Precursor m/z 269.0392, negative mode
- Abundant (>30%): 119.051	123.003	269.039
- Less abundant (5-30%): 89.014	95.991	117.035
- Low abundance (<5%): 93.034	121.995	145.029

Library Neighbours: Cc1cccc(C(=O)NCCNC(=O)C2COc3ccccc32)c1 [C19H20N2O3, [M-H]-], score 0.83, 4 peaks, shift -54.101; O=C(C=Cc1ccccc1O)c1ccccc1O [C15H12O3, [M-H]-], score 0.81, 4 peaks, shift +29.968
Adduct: [M-H]-
Neutral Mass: 270.0463
Formula: C14H10N2O2S
Fragments: 123.003 C5H3N2S-, 121.995 C5H2N2S-, 119.051 C8H7O-, 117.035 C8H5O-, 95.991 C4H2NS-
Smiles: N#Cc1ccsc1NC(=O)C1Cc2ccccc2O1
Instrument: Bruker timsTOF Pro 2
Collision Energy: 20/40/60 eV combined
Ccs: 162.2
